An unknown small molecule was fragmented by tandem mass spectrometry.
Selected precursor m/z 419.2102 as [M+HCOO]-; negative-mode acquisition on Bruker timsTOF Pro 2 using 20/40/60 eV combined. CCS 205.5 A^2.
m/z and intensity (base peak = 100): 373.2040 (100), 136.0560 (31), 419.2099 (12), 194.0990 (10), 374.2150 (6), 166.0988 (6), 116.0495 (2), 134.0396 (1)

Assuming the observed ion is [M+HCOO]-, M is 419.2102 - 44.9982 = 374.2120 Da.
Accurate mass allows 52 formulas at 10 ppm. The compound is C20H27FN4O2 (+0.5 ppm, 9 rings plus double bonds).
Product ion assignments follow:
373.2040 C20H26FN4O2-, loss of formic acid from the adduct (CH2O2)
194.0990 C11H13FNO-, loss of C10H15N3O3
166.0988 C8H12N3O-, loss of C13H16FNO3
136.0560 C8H7FN-, loss of C13H21N3O4
Observed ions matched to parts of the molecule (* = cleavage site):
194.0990 *C(c1cccc(F)c1)N1CCOCC1
166.0988 *NC(=O)c1cnn(C(C)(C)C)c1
136.0560 *NCC(*)c1cccc(F)c1
The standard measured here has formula C20H27FN4O2 and structure CC(C)(C)n1cc(C(=O)NCC(c2cccc(F)c2)N2CCOCC2)cn1.
